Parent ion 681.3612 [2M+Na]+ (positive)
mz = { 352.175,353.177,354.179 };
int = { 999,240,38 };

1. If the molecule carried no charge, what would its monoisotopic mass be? 329.1852
2. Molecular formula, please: C17H23N5O2
3. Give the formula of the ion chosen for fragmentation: C34H46N10NaO4+
4. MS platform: Bruker timsTOF Pro 2
5. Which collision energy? 40 eV
6. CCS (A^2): 248.0
